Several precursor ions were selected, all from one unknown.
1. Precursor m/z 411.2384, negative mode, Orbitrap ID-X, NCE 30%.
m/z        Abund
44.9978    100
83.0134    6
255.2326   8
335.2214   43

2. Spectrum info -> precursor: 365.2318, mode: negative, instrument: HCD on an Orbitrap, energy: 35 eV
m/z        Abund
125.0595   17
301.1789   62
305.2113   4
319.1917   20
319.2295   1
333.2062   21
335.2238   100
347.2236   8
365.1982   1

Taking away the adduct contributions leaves 366.2402 from 411.2384 as [M+HCOO]-; 366.2391 from 365.2318 as [M-H]-.
1. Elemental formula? C21H34O5
2. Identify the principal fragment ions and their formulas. from the [M+HCOO]- precursor, 335.2214 C20H31O4-; 83.0134 C4H3O2-
3. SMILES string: CC12CCC(O)CC1CCC1C2C(O)CC2(C)C1CCC2(O)C(=O)CO
